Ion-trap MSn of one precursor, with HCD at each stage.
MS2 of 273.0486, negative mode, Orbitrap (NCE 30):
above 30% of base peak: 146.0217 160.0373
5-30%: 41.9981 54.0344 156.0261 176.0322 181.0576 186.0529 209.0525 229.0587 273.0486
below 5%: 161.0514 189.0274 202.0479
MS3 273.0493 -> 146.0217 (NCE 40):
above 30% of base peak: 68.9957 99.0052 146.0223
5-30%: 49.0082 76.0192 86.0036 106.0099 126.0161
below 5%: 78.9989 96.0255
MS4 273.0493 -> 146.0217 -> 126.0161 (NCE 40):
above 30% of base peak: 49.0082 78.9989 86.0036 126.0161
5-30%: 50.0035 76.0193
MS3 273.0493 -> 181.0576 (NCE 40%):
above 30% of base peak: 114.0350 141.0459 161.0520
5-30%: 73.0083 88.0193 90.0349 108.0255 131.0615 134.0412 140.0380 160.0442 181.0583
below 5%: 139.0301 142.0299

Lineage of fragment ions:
C11H8F3N2O3- -(C5H5NO3)-> C6H3F3N- -(FH)-> C6H2F2N-
C11H8F3N2O3- -(C2HFO3)-> C9H7F2N2-
{"adduct": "[M-H]-", "formula": "C11H9F3N2O3", "smiles": "O=C(NC1(C(=O)O)CC1)c1ccc(C(F)(F)F)cn1", "name": "1-[5-(trifluoromethyl)pyridine-2-amido]cyclopropane-1-carboxylic acid"}
